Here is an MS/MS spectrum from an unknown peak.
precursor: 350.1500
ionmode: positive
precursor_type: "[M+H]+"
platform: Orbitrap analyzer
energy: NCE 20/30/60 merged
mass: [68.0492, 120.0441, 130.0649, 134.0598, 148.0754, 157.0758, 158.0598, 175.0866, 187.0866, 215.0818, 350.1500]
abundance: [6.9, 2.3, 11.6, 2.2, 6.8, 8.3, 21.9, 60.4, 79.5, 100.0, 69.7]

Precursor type [M+H]+; M(neutral) = 350.1500 - 1.0073 = 349.1427 Da.
29 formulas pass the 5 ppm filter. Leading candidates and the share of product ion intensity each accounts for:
C20H19N3O3 +0.2 ppm, 100%
C13H19N9OS -1.7 ppm, 100%
C15H20ClN7O +2.7 ppm, 100%
Parsimony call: C20H19N3O3 (+0.2 ppm, RDBE 13) beats C13H19N9OS, which covers the fragments equally but needs more heteroatom kinds.
Main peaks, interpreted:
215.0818 C12H11N2O2+, loss of C8H9NO
187.0866 C11H11N2O+, loss of C9H9NO2
175.0866 C10H11N2O+, loss of C10H9NO2
158.0598 C10H8NO+, loss of C10H12N2O2
157.0758 C10H9N2+, loss of C10H11NO3
148.0754 C9H10NO+, loss of C11H10N2O2
130.0649 C9H8N+, loss of C11H12N2O3
Substructure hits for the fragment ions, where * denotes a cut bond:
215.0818 *C(=O)COc1nc(CC)nc2ccccc12
187.0866 *COc1nc(CC)nc2ccccc12
175.0866 *Oc1nc(CC)nc2ccccc12
157.0758 *c1nc(CC)nc2ccccc12
The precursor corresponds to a C20H19N3O3 species with structure n1c(CC)nc2ccccc2c1OCC(=O)Nc1cccc(C(C)=O)c1.
